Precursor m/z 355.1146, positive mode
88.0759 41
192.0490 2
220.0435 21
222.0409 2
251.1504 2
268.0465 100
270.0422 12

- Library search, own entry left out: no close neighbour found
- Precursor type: [M+H]+
- Neutral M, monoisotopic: 354.1072
- Possible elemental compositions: C16H22N2O3S2 (+0.4 ppm), C16H17ClF2N4O (+4.0 ppm), C24H15FO2 (+4.8 ppm), C8H21ClF2N6O3S (+5.9 ppm), C15H19ClN4O4 (-6.1 ppm); 104 CHNOPSFCl formulas within 10 ppm
- Suggest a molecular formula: C16H22N2O3S2
- Which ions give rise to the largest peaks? 268.0465 C12H14NO2S2+, 220.0435 C11H10NO2S+, 88.0759 C4H10NO+
- Functional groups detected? amide, thioether, morpholine, thiophene
- Resolved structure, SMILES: CSCC(=O)Nc1sc2c(c1C(=O)N1CCOCC1)CCCC2
- Name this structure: 2-(methylsulfanyl)-N-[3-(morpholine-4-carbonyl)-4,5,6,7-tetrahydro-1-benzothiophen-2-yl]acetamide
- Which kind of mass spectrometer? Bruker timsTOF Pro 2
- Energy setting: 20 eV
- Collision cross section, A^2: 181.3
